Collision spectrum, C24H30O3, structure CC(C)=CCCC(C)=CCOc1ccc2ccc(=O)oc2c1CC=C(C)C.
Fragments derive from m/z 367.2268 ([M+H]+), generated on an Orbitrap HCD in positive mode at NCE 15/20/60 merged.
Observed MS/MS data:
81.070 7 C6H9+
91.054 12 C7H7+
119.049 7 C8H7O+
147.044 26 C9H7O2+
175.039 59 C10H7O3+
189.055 3 C11H9O3+
231.102 100 C14H15O3+
